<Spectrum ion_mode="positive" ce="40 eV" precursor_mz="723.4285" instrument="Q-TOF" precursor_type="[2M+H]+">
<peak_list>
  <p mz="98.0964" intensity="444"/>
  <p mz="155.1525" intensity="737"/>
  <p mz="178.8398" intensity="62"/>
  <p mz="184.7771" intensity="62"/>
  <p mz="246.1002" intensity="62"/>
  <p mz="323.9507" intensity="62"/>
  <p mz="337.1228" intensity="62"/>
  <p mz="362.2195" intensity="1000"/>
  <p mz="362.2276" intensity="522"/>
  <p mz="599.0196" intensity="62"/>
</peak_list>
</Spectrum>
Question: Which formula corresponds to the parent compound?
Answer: C18H27N5O3
Question: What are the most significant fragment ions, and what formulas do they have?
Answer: 362.2195 C18H28N5O3+, 246.1002 C11H12N5O2+, 98.0964 C6H12N+
Question: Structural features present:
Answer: carboxylic acid; urea; piperidine; pyrrolidine; pyrimidine
Question: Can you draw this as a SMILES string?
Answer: Cc1cc(CNC(=O)N2CCCC(C)(C(=O)O)C2)nc(N2CCCC2)n1
